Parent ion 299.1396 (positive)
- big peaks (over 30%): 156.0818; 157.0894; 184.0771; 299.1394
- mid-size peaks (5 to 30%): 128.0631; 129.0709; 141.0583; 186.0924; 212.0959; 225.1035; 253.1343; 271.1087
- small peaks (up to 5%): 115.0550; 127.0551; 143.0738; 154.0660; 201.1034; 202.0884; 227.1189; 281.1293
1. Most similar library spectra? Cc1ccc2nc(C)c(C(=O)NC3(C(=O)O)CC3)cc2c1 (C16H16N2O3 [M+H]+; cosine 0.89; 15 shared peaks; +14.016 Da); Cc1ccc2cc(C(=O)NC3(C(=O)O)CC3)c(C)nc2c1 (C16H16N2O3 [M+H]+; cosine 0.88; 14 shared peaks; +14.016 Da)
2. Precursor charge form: [M+H]+
3. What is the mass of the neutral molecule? 298.1317
4. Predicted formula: C17H18N2O3
5. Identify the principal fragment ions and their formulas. 271.1087 C15H15N2O3+; 253.1343 C16H17N2O+; 184.0771 C12H10NO+; 157.0894 C11H11N+; 156.0818 C11H10N+
6. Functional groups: carboxylic acid; amide; benzene ring; pyridine
7. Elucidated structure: Cc1ccc2nc(C)c(C(=O)NC3(C(=O)O)CCC3)cc2c1
8. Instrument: Bruker timsTOF Pro 2
9. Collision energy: 20/40/60 eV combined
10. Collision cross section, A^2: 173.8
